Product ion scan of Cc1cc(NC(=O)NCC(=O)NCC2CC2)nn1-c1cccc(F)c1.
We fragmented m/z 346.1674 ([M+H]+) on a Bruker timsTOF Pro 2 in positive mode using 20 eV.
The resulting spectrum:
275.0944 : 9 C13H12FN4O2+; 247.0992 : 6 C12H12FN4O+; 218.0729 : 100 C11H9FN3O+; 192.0933 : 3 C10H11FN3+; 129.1031 : 42 C6H13N2O+; 75.0558 : 2 C2H7N2O+;
72.0809 : 2 C4H10N+
Ion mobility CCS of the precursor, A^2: 190.5
